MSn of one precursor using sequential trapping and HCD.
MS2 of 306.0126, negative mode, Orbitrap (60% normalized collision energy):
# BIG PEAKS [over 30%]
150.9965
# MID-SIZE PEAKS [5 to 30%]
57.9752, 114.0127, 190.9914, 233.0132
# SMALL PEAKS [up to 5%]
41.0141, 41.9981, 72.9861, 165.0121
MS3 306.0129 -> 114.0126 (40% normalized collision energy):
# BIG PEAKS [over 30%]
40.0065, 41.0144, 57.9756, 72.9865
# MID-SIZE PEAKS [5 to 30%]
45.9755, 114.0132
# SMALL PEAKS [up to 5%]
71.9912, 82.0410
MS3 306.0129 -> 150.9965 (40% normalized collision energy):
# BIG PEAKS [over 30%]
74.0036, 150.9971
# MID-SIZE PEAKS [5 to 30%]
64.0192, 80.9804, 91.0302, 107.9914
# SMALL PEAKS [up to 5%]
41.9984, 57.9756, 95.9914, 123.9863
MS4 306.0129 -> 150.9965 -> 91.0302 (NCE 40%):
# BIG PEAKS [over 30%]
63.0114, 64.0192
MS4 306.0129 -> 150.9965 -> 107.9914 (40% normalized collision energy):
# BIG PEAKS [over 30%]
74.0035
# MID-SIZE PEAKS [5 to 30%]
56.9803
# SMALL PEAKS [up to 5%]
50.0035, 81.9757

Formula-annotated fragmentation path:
C11H8N5O2S2- -(C8H4N2O2S)-> C3H4N3S-
C11H8N5O2S2- -(C5H5N3OS)-> C6H3N2OS- -(COS)-> C5H3N2-
C11H8N5O2S2- -(C5H5N3OS)-> C6H3N2OS- -(CHNO)-> C5H2NS-
Question: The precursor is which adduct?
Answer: [M-H]-
Question: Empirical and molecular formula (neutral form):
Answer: C11H9N5O2S2
Question: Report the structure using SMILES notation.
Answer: Cc1nnc(NC(=O)Cn2cnc3sccc3c2=O)s1
